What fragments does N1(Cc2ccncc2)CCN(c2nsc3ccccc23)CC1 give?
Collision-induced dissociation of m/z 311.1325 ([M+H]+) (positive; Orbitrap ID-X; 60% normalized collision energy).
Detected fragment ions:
**over 30%** 80.049 [C5H6N+] 92.049 [C6H6N+] 106.065 [C7H8N+] 151.032 [C7H7N2S+] 177.048 [C9H9N2S+]
**5 to 30%** 82.065 [C5H8N+] 98.083 [C5H10N2+] 133.076 [C8H9N2+] 135.091 [C8H11N2+] 136.021 [C7H6NS+] 150.024 [C7H6N2S+] 150.037 163.032 [C8H7N2S+] 164.040 [C8H8N2S+] 175.032 [C9H7N2S+] 203.063 [C11H11N2S+]
